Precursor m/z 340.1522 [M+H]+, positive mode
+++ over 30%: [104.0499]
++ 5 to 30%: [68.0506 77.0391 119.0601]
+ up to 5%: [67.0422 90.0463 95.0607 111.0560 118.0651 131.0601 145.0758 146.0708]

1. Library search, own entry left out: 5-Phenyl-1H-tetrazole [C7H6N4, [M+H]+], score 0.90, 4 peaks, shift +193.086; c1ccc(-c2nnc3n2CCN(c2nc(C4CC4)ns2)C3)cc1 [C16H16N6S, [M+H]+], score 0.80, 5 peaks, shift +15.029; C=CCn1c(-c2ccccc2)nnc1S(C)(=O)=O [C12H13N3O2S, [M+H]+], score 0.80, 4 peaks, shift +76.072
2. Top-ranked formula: C16H17N7O2
3. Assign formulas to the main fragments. 77.0391 C6H5+, 68.0506 C4H6N+
4. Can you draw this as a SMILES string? CC(C(=O)NCc1nc(C2CC2)no1)n1nnc(-c2ccccc2)n1
5. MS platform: Bruker timsTOF Pro 2
6. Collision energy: 60 eV
7. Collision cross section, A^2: 181.8
